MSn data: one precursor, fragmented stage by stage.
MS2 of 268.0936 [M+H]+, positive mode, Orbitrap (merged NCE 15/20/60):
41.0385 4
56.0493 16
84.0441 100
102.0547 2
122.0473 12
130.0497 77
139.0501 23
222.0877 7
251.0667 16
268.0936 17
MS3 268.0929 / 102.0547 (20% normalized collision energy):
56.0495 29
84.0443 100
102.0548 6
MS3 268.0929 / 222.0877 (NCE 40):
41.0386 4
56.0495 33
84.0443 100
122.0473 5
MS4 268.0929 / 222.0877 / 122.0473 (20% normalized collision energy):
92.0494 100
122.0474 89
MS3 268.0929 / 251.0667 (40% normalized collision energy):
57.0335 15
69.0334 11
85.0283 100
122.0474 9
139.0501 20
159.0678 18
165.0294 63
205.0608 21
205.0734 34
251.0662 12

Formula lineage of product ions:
C11H14N3O5+, minus C7H6N2O3 gives C4H8NO2+
C11H14N3O5+, minus CH2O2 gives C10H12N3O3+, minus C4H6NO2 gives C6H6N2O+
C11H14N3O5+, minus H3N gives C11H11N2O5+
Q: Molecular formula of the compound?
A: C11H13N3O5
Q: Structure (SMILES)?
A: c1cc([N+](=O)[O-])ccc1NC(=O)CCC(N)C(=O)O
